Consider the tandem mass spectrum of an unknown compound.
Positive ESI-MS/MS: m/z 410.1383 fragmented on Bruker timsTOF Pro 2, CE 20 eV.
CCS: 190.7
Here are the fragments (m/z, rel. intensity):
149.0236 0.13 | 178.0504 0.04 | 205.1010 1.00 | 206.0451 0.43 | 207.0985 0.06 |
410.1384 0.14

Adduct [M+H]+ -> M = 410.1383 - 1.0073 = 409.1310 Da
Mass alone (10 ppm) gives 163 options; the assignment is C18H23N3O6S, error +0.7 ppm, RDBE 9.
Subformula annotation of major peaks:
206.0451 C10H8NO4+, loss of C8H16N2O2S
178.0504 C9H8NO3+, loss of C9H16N2O3S
149.0236 C8H5O3+, loss of C10H19N3O3S
Structural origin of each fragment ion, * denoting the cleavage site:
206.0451 *C(=O)CNC(=O)c1ccc2c(c1)OCO2
178.0504 *CNC(=O)c1ccc2c(c1)OCO2
149.0236 *C(=O)c1ccc2c(c1)OCO2
The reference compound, O=C(NCC(=O)N1CCN(C2CCS(=O)(=O)C2)CC1)c1ccc2c(c1)OCO2, has the formula C18H23N3O6S.
Configuration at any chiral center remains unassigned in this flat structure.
